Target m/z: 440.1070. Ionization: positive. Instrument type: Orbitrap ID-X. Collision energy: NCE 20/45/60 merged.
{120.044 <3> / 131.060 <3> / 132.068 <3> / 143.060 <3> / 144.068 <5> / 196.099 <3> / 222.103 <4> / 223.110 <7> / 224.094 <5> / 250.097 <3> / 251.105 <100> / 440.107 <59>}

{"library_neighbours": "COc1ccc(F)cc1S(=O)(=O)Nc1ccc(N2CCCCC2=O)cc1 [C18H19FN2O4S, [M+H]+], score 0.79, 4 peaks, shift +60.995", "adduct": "[M+H]+", "neutral_mass": "439.1002", "candidate_formulas": "C22H18FN3O4S (-1.1 ppm), C16H18ClN7O6 (-2.2 ppm), C12H13F4N9O5 (+4.9 ppm); 137 CHNOPSFCl formulas within 5 ppm", "formula": "C22H18FN3O4S", "fragments": "250.097 C15H12N3O+; 222.103 C14H12N3+; 131.060 C8H7N2+", "groups": "methoxy, aniline nitrogen, sulfonamide, benzene ring, pyrimidine, aryl fluoride", "smiles": "COc1ccc(S(=O)(=O)Nc2ccc(-n3c(C)nc4ccccc4c3=O)cc2)cc1F"}
